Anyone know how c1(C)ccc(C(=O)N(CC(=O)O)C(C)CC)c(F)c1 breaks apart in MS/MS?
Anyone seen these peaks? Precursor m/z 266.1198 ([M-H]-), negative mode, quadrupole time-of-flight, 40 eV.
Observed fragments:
ProductMz | Rel. Int.
89.040 | 74
109.046 | 100
116.049 | 7
144.045 | 13
145.054 | 56
146.062 | 14
163.042 | 3
173.085 | 2
CCS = 165.1
